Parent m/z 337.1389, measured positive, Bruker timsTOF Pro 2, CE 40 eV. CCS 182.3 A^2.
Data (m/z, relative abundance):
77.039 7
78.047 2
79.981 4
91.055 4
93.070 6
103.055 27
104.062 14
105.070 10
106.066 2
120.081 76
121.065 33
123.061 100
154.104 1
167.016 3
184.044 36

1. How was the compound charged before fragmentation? [M+H]+
2. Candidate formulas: C15H15F3N6 (+1.8 ppm), C8H23F2N6O2PS (+2.2 ppm), C17H21FN2O2S (+2.5 ppm), C10H22F2N2O8 (-8.3 ppm), C14H23Cl2FN4 (+9.6 ppm); 65 CHNOPSFCl formulas within 10 ppm
3. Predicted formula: C17H21FN2O2S
4. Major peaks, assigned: 184.044 C8H10NO2S+; 167.016 C8H7O2S+; 123.061 C8H8F+; 105.070 C8H9+; 104.062 C8H8+; 91.055 C7H7+; 79.981 H2NO2S+
5. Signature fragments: 91.055 = benzyl/tropylium
6. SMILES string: Cc1ccc(F)cc1CN(C)C(C)c1ccc(S(N)(=O)=O)cc1
